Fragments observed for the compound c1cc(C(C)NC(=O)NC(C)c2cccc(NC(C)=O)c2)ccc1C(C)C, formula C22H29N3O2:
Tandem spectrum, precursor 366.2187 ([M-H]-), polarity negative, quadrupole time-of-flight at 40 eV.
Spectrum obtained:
118.032 / 4, 118.064 / 10, 118.067 / 12, 134.062 / 10, 135.093 / 54, 160.077 / 100, 161.070 / 7, 177.104 / 100, 178.100 / 4, 203.084 / 3, 204.086 / 4, 220.107 / 5
